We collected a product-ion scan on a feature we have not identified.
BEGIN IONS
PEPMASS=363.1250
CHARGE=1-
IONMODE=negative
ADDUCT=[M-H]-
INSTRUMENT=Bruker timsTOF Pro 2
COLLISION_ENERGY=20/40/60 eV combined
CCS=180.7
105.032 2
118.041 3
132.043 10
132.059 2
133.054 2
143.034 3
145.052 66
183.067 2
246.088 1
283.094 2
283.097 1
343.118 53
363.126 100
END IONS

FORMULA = C18H16F4N4
SMILES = c1ccc(C2(F)CCN(c3ncnc4[nH]ccc34)CC2)c(C(F)(F)F)c1
NAME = 4-fluoro-1-{7H-pyrrolo[2,3-d]pyrimidin-4-yl}-4-[2-(trifluoromethyl)phenyl]piperidine
